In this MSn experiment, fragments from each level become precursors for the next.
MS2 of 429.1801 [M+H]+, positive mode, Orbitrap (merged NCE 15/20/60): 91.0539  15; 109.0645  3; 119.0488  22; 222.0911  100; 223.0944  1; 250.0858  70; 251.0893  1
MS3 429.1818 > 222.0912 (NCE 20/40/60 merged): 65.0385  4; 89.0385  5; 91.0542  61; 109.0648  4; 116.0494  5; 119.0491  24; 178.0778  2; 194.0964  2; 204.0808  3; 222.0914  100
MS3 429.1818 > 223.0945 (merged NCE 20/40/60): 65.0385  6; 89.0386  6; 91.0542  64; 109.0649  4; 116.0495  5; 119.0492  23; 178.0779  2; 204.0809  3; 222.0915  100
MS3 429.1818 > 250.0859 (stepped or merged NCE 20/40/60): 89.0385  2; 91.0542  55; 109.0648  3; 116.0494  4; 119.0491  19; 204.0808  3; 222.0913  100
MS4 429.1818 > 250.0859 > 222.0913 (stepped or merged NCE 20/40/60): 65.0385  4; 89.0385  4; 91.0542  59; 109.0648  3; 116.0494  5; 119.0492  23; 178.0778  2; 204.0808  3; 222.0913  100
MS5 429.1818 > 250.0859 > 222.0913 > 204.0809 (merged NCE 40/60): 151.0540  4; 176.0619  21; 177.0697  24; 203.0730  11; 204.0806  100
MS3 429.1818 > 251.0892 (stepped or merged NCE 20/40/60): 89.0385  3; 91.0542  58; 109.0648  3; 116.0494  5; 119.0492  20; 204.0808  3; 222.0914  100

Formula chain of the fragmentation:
C26H25N2O4+ -(C11H13NO3)-> C15H12NO+
C26H25N2O4+ -(C10H13NO2)-> C16H12NO2+ -(CO)-> C15H12NO+ -(H2O)-> C15H10N+
Elemental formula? C26H24N2O4
Predicted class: Carboxylic acids and derivatives
Please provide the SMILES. COC(=O)C(Cc1ccccc1)NC(=O)C(c1ccccc1)N1Cc2ccccc2C1=O
